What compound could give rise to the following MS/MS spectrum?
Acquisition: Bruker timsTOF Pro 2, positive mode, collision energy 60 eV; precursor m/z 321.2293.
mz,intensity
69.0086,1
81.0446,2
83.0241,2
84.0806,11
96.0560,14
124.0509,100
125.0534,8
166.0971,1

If [M+H]+ is correct, the neutral compound is 321.2293 - 1.0073 = 320.2220 Da.
Tolerance 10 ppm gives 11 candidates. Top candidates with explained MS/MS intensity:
C10H28N10S +0.3 ppm, 93%
C17H28N4O2 +2.5 ppm, 95%
C15H33N2O3P -2.7 ppm, 90%
C16H33ClN2O2 -3.2 ppm, 79%
C12H29ClN8 +5.2 ppm, 80%
C17H28N4O2 or C10H28N10S? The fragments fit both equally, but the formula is C17H28N4O2 (+2.5 ppm, RDBE 6).
Explained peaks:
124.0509 C5H6N3O+, loss of C12H23NO
96.0560 C4H6N3+, loss of C13H23NO2
84.0806 C5H10N+, loss of C12H19N3O2; tetrahydropyridinium (piperidine type)
The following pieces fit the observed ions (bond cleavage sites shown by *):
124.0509 *C(=O)Nc1cc(C)n(*)n1
96.0560 *Nc1cc(C)n(*)n1
84.0806 *C1CCN(*)CC1
The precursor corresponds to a C17H28N4O2 species with structure Cc1cc(NC(=O)N2CCC(OC3CCC3)CC2)nn1C(C)C.
